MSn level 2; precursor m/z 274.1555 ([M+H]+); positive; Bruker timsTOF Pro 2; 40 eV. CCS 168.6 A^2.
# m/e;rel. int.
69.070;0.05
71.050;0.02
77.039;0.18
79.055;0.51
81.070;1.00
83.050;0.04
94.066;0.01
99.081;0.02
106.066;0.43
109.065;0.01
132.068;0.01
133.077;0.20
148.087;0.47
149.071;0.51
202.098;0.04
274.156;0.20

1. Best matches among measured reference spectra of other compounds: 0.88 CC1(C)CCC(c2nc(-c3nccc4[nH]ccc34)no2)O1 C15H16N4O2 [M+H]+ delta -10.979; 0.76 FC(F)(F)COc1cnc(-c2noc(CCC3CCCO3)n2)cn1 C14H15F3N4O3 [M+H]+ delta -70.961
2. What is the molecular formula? C15H19N3O2
3. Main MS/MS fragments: 149.071 C8H9N2O+, 148.087 C8H10N3+, 133.077 C8H9N2+, 106.066 C7H8N+, 81.070 C6H9+, 79.055 C6H7+, 77.039 C6H5+, 69.070 C5H9+
4. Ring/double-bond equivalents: 8
5. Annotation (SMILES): Cc1cc(C)nc(-c2noc(C3CCCOCC3)n2)c1
